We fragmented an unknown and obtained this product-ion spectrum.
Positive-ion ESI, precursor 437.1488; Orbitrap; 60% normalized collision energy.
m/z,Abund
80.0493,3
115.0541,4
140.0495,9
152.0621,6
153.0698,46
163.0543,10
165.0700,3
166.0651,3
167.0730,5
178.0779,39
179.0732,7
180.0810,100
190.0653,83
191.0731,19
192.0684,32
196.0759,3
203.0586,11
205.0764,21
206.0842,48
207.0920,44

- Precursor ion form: [M+H]+
- Neutral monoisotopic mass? 436.1415
- Report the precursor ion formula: C22H22ClN6O2+
- How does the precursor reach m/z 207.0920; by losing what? C8H11ClN4O2
- Elemental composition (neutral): C22H21ClN6O2
- Hydrogen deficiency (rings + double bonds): 15
- Suggested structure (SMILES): CCCCc1nc(Cl)c(C(=O)O)n1Cc1ccc(-c2ccccc2-c2nn[nH]n2)cc1
- Name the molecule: Losartan carboxylic acid
